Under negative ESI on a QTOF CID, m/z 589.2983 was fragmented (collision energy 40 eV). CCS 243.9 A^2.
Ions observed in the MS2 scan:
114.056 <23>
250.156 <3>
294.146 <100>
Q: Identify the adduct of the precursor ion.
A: [2M-H]-
Q: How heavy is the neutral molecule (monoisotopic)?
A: 295.1532
Q: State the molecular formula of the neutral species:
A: C14H21N3O4
Q: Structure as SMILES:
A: CCCc1noc(CCCC(=O)N2CCC(C(=O)O)C2)n1
